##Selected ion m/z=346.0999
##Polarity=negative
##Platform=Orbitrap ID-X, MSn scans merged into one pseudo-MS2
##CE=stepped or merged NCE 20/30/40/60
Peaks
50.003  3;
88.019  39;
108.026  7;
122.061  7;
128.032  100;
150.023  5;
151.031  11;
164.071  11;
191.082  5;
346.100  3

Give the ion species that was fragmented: [M-H]-. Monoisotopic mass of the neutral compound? 347.1081. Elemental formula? C17H15F2N3O3. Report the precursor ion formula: C17H14F2N3O3-. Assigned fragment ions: 191.082 C10H11N2O2-; 164.071 C9H10NO2-; 151.031 C7H4FN2O-; 150.023 C7H3FN2O-; 128.032 C6H4F2N-; 122.061 C7H8NO-; 108.026 C6H3FN-; 88.019 C6H2N-. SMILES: Cc1noc(C)c1-c1ccc(CNC(=O)Nc2c(F)cccc2F)o1.
